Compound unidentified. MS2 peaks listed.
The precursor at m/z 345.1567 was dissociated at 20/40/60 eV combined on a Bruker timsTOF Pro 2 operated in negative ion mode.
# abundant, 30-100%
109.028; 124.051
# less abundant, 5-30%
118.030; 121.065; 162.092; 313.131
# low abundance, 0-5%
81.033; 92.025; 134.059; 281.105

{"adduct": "[M-H]-", "neutral_losses": "CH4O (methanol) to 313.131", "formula": "C17H22N4O4", "smiles": "O(CC)c1ccc(C(COC)NC(=O)Nc2cncnc2OC)cc1", "name": "3-[1-(4-ethoxyphenyl)-2-methoxyethyl]-1-(4-methoxypyrimidin-5-yl)urea"}
